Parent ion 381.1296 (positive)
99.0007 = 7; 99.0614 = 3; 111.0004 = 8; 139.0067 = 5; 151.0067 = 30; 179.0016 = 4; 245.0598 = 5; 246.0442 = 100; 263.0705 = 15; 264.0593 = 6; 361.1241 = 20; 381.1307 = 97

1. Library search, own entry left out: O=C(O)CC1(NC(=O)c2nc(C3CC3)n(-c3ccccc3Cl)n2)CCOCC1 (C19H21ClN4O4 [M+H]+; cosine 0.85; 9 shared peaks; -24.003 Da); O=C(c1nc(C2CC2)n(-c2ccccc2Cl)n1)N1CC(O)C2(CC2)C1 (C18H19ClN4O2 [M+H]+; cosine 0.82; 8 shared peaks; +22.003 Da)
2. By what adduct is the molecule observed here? [M+H]+
3. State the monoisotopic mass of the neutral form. 380.1215
4. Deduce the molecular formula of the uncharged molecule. C18H19ClF2N4O
5. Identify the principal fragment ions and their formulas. 361.1241 C18H19ClFN4O+; 263.0705 C12H12ClN4O+; 246.0442 C12H9ClN3O+
6. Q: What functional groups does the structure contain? amide; benzene ring; aryl chloride
7. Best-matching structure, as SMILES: O=C(NC1CCC(F)(F)CC1)c1nc(C2CC2)n(-c2ccccc2Cl)n1
8. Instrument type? Bruker timsTOF Pro 2
9. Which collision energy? stepped 20/40/60 eV
10. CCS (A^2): 195.3
